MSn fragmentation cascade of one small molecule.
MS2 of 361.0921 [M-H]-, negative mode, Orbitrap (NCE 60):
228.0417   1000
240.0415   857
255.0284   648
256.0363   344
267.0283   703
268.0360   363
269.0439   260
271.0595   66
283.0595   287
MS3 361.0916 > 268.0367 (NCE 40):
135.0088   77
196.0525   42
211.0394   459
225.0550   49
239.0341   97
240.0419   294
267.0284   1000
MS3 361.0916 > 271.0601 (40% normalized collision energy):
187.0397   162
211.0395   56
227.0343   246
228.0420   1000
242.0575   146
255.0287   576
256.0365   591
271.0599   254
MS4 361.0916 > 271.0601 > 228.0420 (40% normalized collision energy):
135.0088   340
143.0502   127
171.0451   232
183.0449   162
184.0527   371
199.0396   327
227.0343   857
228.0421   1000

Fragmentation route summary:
C18H17O8- -(C3H9O3)-> C15H8O5-
C18H17O8- -(C3H6O3)-> C15H11O5- -(C2H3O)-> C13H8O4-
1. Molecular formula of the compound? C18H18O8
2. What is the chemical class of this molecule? Benzopyrans / 1-benzopyrans
3. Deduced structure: COc1cc(O)c(C(CO)C(O)CO)c2oc3cccc(O)c3c(=O)c12
4. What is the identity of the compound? Secosterigmatocystin
5. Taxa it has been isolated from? Bipolaris sorokiniana, Aspergillus nidulans
